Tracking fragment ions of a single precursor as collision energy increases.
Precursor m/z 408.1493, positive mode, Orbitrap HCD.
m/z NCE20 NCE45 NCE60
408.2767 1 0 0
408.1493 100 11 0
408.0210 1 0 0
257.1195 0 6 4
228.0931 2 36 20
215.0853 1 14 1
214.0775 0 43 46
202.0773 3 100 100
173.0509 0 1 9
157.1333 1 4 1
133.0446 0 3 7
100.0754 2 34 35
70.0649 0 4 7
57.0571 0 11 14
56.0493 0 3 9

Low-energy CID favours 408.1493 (C18H23FN5O3S+), whereas high-energy CID favours 202.0773 (C11H9FN3+).
Adduct	[M+H]+
Fragments	228.0931 C13H11FN3+; 214.0775 C12H9FN3+; 202.0773 C11H9FN3+; 57.0571 C3H7N+
Formula	C18H22FN5O3S
Smiles	CN(C1CN(c2ccc(-c3ccc(F)cc3)nn2)C1)S(=O)(=O)N1CCOCC1
